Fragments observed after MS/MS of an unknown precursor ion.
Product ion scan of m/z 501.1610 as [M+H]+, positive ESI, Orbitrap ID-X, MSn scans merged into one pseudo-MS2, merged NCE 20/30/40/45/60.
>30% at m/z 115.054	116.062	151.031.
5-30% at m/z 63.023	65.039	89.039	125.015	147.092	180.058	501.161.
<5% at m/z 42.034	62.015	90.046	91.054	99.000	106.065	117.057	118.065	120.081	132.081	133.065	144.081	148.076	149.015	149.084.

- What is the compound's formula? C26H29ClN2O4S
- Compound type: Sulfanilides
- List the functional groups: alcohol; methoxy; tertiary amine; aniline nitrogen; sulfonamide; benzene ring; aryl chloride
- Report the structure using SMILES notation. COc1ccc(S(=O)(=O)N(CCO)c2ccccc2CN(C)CC=Cc2ccc(Cl)cc2)cc1
- Give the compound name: kn-93
